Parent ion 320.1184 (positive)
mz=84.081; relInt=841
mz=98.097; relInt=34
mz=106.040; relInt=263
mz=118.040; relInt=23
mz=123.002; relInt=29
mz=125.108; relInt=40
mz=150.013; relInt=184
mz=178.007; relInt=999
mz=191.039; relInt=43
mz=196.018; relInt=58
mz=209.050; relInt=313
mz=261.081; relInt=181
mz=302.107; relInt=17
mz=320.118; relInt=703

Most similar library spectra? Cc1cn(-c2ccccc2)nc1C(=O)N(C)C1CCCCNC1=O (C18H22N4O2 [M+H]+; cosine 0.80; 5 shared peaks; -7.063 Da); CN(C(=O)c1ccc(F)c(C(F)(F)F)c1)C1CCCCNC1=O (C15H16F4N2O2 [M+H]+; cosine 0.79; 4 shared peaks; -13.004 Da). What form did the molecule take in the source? [M+H]+. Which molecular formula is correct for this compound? C14H17N5O2S. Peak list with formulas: 261.081 C12H13N4OS+, 209.050 C8H9N4OS+, 178.007 C7H4N3OS+, 150.013 C6H4N3S+, 84.081 C5H10N+. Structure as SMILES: CN(C(=O)c1csc(-c2cn[nH]c2)n1)C1CCCCNC1=O. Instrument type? Bruker timsTOF Pro 2. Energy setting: 20/40/60 eV combined. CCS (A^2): 172.8.
